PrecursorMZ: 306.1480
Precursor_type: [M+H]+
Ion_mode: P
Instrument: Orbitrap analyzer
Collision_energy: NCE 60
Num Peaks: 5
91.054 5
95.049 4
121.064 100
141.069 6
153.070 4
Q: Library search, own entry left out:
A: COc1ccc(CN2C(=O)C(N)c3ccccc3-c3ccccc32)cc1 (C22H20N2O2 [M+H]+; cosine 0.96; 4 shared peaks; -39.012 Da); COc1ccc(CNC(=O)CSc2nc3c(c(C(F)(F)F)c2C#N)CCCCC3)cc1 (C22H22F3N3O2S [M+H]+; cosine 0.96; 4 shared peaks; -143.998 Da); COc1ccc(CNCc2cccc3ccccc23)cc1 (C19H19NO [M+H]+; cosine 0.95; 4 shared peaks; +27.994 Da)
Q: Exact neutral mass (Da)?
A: 305.1416
Q: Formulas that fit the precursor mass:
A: C20H19NO2 (-2.8 ppm), C9H21F2N3O6 (+2.9 ppm), C11H21FN5O2P (-3.2 ppm), C13H24FN3S2 (+3.8 ppm); 13 CHNOPSFCl formulas within 5 ppm
Q: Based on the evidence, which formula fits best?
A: C20H19NO2
Q: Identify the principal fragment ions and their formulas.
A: 153.070 C12H9+; 141.069 C11H9+; 121.064 C8H9O+; 95.049 C6H7O+; 91.054 C7H7+
Q: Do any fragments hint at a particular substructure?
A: 121.064 = methoxybenzyl, 91.054 = benzyl/tropylium
Q: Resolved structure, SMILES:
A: COc1ccc(CNC(=O)Cc2cccc3ccccc23)cc1
